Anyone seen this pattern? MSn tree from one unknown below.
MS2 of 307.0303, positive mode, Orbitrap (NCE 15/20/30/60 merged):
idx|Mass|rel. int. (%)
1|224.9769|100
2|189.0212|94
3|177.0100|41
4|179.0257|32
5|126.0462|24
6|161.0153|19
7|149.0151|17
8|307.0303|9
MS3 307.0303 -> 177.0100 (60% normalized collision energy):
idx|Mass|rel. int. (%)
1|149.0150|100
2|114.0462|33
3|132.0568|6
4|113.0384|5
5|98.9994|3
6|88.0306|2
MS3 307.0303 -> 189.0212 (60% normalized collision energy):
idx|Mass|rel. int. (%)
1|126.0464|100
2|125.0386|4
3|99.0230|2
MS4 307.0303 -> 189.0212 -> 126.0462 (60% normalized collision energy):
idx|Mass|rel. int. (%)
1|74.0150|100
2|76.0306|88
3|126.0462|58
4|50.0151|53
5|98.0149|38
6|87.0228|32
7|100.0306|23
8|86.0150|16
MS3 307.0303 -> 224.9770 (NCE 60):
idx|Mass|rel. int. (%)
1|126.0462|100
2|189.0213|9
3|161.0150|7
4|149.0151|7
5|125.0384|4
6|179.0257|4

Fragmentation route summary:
C14H12ClN2O2S+ -(C4H6N2)-> C10H6ClO2S+
ADDUCT: [M+H]+
FORMULA: C14H11ClN2O2S
SMILES: Cc1ccn(S(=O)(=O)c2ccc(Cl)c3ccccc23)n1
